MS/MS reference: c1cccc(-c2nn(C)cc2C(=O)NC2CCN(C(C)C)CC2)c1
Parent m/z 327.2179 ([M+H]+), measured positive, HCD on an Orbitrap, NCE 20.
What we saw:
- m/z:126.127, rel:0.13, annotation:C8H16N+
- m/z:146.096, rel:0.05
- m/z:185.071, rel:0.32, annotation:C11H9N2O+
- m/z:268.145, rel:0.04, annotation:C16H18N3O+
- m/z:309.171, rel:0.04
- m/z:327.218, rel:1.00, annotation:C19H27N4O+
